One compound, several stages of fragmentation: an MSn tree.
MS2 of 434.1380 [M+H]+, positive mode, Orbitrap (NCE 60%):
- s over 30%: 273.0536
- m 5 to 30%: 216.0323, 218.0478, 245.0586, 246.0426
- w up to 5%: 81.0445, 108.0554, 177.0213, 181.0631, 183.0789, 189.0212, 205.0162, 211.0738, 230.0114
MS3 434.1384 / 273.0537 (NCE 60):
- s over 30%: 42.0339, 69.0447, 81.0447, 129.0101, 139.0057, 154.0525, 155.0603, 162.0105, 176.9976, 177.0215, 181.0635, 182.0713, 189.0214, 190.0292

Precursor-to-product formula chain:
C23H21ClN5O2+, minus C10H11NO gives C13H10ClN4O+
{"formula": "C23H20ClN5O2", "smiles": "Cc1nn(CC(=O)N2CCCc3ccccc32)c(=O)c2c1cnn2-c1cccc(Cl)c1"}
